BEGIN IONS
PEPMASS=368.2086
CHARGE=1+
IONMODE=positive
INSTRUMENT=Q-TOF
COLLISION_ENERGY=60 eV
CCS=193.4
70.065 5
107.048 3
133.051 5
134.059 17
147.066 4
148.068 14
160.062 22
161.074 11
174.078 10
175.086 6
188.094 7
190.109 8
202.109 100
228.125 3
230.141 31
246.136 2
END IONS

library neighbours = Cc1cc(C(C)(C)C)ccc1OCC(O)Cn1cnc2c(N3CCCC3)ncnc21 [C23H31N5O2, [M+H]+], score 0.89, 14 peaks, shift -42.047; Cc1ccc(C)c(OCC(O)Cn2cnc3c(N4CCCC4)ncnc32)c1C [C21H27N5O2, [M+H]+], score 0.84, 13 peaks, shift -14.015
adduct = [M+H]+
candidate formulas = C17H34FNO2S2 (-0.5 ppm), C20H25N5O2 (+1.4 ppm), C17H29ClF3N3 (+3.0 ppm), C15H26ClN9 (+3.7 ppm); 35 CHNOPSFCl formulas within 10 ppm
formula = C20H25N5O2
precursor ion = C20H26N5O2+
fragments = 230.141 C12H16N5+; 202.109 C10H12N5+; 160.062 C7H6N5+
smiles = Cc1cccc(C)c1OCC(O)Cn1cnc2c(N3CCCC3)ncnc21
